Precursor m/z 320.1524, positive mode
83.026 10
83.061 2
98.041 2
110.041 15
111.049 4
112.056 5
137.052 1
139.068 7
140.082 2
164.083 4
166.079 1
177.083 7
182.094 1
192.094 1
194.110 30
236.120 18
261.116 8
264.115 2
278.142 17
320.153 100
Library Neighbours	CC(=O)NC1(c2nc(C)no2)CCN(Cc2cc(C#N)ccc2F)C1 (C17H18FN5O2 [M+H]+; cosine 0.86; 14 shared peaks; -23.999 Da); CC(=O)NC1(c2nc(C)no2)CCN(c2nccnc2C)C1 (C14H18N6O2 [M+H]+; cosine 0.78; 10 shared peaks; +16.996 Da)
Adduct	[M+H]+
Candidate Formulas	C15H18FN5O2 (+2.1 ppm), C11H23F2NO7 (+2.7 ppm), C12H22ClF4N3 (+4.0 ppm), C9H23ClFN5O4 (+9.0 ppm); 34 CHNOPSFCl formulas within 10 ppm
Formula	C15H18FN5O2
Precursor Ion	C15H19FN5O2+
Neutral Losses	C2H2O (ketene) to 278.142
Groups	amide; tertiary amine; pyridine; pyrrolidine; aryl fluoride
Smiles	CC(=O)NC1(c2nc(C)no2)CCN(Cc2ccncc2F)C1
Instrument	Bruker timsTOF Pro 2
Collision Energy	20/40/60 eV combined
Ccs	173.2
